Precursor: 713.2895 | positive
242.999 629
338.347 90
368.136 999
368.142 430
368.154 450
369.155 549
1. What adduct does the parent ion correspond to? [2M+Na]+
2. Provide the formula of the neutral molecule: C18H23N3O2S
3. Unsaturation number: 9
4. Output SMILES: CCN(Cc1nc2c(s1)CC(C)CC2)C(=O)c1cccc(OC)n1
5. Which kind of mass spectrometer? Bruker timsTOF Pro 2
6. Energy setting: stepped 20/40/60 eV
7. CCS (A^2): 253.6
